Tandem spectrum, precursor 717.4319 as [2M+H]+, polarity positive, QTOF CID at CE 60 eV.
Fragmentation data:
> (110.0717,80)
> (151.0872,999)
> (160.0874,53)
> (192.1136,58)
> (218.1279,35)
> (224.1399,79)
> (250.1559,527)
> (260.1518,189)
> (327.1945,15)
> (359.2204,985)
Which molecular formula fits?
C18H26N6O2
Which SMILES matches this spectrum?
COC1CC(c2nnc3n2CCC3)N(C(=O)c2cc(C(C)C)n(C)n2)C1
